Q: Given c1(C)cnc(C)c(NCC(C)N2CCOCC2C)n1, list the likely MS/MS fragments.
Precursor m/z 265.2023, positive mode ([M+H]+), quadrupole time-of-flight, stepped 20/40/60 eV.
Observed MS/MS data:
265.203 17 C14H25N4O+
164.119 100 C9H14N3+
142.123 12 C8H16NO+
128.107 7 C7H14NO+
123.080 16 C8H11O+
107.061 15 C6H7N2+
96.068 5 C5H8N2+
80.049 11 C5H6N+
Collision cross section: 158.3
